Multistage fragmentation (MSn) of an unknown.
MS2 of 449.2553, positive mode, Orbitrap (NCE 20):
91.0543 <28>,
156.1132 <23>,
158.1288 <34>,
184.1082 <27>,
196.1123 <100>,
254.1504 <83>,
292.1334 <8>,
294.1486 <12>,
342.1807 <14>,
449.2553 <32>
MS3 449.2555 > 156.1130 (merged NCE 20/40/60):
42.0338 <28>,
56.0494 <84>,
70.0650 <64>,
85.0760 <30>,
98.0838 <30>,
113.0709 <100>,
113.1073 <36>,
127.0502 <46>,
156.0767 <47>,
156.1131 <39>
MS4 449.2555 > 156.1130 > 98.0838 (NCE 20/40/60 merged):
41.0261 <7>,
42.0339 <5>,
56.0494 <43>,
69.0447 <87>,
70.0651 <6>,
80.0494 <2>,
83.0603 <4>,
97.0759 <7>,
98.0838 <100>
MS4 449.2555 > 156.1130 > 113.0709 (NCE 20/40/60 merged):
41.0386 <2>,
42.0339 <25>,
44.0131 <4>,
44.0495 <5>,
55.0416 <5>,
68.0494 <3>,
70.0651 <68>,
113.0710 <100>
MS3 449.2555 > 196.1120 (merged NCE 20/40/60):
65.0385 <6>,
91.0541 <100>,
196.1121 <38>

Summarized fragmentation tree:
C26H33N4O3+ -(C19H19NO2)-> C7H14N3O+ -(C2H4NO)-> C5H10N2+
C26H33N4O3+ -(C19H19NO2)-> C7H14N3O+ -(C2H5N)-> C5H9N2O+
C26H33N4O3+ -(C12H19N3O3)-> C14H14N+
Question: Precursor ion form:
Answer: [M+H]+
Question: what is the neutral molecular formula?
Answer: C26H32N4O3
Question: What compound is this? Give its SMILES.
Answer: NC(=O)CN1CCCN(C(=O)C2CCC(=O)N(Cc3ccccc3)C2c2ccccc2)CC1
